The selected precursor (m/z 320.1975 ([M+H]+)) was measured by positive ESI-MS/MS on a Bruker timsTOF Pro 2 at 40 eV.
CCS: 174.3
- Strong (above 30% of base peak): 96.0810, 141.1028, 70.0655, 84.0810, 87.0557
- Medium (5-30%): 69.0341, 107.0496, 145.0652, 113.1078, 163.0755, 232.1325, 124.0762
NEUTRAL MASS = 319.1896
PRECURSOR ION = C17H26N3O3+
FRAGMENTS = 145.0652 C10H9O+; 141.1028 C7H13N2O+; 107.0496 C7H7O+; 96.0810 C6H10N+; 87.0557 C3H7N2O+; 84.0810 C5H10N+; 70.0655 C4H8N+; 69.0341 C4H5O+
DIAGNOSTIC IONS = 84.0810 = tetrahydropyridinium (piperidine type)
FORMULA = C17H25N3O3
RDBE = 7
GROUPS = amide; tertiary amine; benzene ring; piperidine
SMILES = NC(=O)CN1CCC(NC(=O)CCCOc2ccccc2)CC1
